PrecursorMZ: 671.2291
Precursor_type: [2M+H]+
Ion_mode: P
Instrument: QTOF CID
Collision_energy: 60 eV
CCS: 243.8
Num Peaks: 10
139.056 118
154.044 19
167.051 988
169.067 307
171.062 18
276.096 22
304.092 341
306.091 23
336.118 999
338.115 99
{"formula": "C16H18FN3O2S", "fragments": "336.118 C16H19FN3O2S+; 304.092 C15H15FN3OS+; 139.056 C8H8FO+", "groups": "ester, methoxy, thioether, benzene ring, aryl fluoride", "smiles": "COC(=O)c1ccc(CSc2nnc3n2CCCCC3)cc1F", "name": "methyl 2-fluoro-4-({5H,6H,7H,8H,9H-[1,2,4]triazolo[4,3-a]azepin-3-ylsulfanyl}methyl)benzoate"}
